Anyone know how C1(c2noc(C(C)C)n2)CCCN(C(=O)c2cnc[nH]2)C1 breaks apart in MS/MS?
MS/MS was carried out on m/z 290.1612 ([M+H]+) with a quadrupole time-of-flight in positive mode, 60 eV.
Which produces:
strong, above 30% of base peak: 95.025 [C4H3N2O+], 126.103 [C6H12N3+] | medium, 5-30%: 109.077 [C6H9N2+] | weak, below 5%: 68.014 [C3H2NO+], 81.045 [C4H5N2+], 84.056 [C3H6N3+], 84.081 [C5H10N+], 97.077 [C5H9N2+]
Collision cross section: 169.4
